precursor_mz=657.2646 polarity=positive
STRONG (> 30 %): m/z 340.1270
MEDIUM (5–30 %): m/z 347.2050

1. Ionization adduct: [2M+Na]+
2. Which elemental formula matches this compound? C16H19N3O4
3. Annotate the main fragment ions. 340.1270 C16H19N3NaO4+
4. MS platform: Bruker timsTOF Pro 2
5. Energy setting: 20 eV
6. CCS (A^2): 251.2
